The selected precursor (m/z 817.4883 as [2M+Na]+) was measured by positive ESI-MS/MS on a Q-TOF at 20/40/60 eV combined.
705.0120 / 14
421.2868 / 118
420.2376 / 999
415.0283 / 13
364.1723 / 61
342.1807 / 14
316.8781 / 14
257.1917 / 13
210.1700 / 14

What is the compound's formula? C22H31N5O2
Inferred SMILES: Cc1cc(C(=O)Nc2ccccc2CN2CCCC(C(N)=O)C2)nn1C(C)(C)C
